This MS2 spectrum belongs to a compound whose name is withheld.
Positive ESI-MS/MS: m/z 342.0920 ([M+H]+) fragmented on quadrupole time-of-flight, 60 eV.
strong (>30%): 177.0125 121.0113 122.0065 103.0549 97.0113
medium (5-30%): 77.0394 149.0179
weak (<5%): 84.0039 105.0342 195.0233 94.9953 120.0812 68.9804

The [M+H]+ assignment implies a neutral mass of 342.0920 - 1.0073 = 341.0847 Da.
Formula: C17H15N3O3S, +3.8 ppm, RDBE 12 (one of 82 candidates at 10 ppm).
Diagnostic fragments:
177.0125 C8H5N2OS+, loss of C9H11NO2
149.0179 C7H5N2S+, loss of C10H11NO3
103.0549 C8H7+, loss of C9H9N3O3S
84.0039 C4H4S+, loss of C13H12N3O3
77.0394 C6H5+, loss of C11H11N3O3S; phenyl
Interpreted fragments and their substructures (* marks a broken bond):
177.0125 *C(=O)c1cc(-c2cccs2)[nH]n1
149.0179 *c1cc(-c2cccs2)[nH]n1
103.0549 *CC(*)c1ccccc1
84.0039 *c1cccs1
Record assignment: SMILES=O=C(NCC(C(=O)O)c1ccccc1)c1cc(-c2cccs2)[nH]n1; formula=C17H15N3O3S
